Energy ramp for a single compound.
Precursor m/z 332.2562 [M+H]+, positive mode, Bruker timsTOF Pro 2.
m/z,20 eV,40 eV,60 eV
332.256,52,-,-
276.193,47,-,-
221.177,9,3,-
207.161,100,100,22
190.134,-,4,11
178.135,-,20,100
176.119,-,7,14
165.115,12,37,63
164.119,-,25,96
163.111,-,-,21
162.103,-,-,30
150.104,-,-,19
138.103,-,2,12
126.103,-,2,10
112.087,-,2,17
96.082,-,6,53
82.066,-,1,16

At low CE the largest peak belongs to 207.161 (C11H19N4+); by high CE, 178.135 (C10H16N3+) is largest.
Question: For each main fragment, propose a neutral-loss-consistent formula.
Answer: 276.193 C13H22N7+, 207.161 C11H19N4+, 190.134 C11H16N3+, 178.135 C10H16N3+, 176.119 C10H14N3+, 165.115 C8H13N4+, 164.119 C9H14N3+, 163.111 C9H13N3+
Question: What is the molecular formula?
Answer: C17H29N7
Question: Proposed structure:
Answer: n1(C(C)(C)C)ncnc1CN1CCCCC1c1n[nH]c(C(C)C)n1
